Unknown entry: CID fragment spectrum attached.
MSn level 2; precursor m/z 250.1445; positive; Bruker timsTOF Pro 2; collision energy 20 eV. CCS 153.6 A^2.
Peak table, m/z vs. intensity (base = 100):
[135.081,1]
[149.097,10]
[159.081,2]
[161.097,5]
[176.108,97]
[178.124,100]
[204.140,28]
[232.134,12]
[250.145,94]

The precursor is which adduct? [M+H]+. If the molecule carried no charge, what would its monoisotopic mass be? 249.1365. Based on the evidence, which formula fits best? C14H19NO3. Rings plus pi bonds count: 6. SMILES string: COc1cccc2c1CCN(C(=O)C(C)O)CC2. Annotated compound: 2-hydroxy-1-(6-methoxy-2,3,4,5-tetrahydro-1H-3-benzazepin-3-yl)propan-1-one.
